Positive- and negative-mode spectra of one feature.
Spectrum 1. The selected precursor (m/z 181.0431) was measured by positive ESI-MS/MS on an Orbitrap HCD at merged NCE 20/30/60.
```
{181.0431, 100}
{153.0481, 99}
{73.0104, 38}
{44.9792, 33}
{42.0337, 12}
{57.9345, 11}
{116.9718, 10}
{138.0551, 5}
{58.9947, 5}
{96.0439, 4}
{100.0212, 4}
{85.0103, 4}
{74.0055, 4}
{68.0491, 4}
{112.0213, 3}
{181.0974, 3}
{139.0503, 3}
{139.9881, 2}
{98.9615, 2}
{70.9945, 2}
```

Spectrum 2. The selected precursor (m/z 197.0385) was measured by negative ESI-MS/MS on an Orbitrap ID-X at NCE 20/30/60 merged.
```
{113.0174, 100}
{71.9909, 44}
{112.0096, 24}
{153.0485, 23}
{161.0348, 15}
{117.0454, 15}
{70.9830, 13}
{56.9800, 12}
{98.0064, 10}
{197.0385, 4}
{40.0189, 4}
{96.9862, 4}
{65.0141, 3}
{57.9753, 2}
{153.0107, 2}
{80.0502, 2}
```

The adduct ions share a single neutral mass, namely 198.0464 from 181.0431 as [M+H-H2O]+; 198.0458 from 197.0385 as [M-H]-.
FORMULA: C8H10N2O2S
FRAGMENTS: from the [M+H-H2O]+ precursor, 153.0481 C7H9N2S+; 100.0212 C4H6NS+; 42.0337 C2H4N+
SMILES: Cc1nsc(NC2CC2)c1C(=O)O
